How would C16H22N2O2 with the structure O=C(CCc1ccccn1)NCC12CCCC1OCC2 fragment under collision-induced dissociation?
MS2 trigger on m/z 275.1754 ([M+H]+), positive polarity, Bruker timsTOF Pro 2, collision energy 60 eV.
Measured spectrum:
strong (>30%): 106.0657 78.0345
medium (5-30%): 134.0605
weak (<5%): 77.0393 79.0553
